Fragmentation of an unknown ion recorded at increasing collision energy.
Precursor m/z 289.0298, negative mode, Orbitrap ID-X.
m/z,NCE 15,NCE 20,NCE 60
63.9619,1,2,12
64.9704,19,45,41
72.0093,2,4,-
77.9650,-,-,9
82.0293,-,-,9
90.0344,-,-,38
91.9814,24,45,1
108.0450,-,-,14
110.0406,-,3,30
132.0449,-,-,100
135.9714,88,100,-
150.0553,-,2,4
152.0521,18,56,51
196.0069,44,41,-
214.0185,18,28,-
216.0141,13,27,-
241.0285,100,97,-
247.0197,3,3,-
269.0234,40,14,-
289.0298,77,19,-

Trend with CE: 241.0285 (C9H9N2O4S-) dominant early, 132.0449 (C8H6NO-) dominant late.
1. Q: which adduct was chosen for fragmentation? [M-H]-
2. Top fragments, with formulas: 269.0234 C10H9N2O5S-; 241.0285 C9H9N2O4S-; 216.0141 C8H7FNO3S-; 214.0185 C8H8NO4S-; 196.0069 C8H6NO3S-; 152.0521 C8H7FNO-; 135.9714 C2H2NO4S-; 132.0449 C8H6NO-
3. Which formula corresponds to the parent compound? C10H11FN2O5S
4. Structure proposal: CC(=O)Nc1ccc(S(=O)(=O)NCC(=O)O)c(F)c1
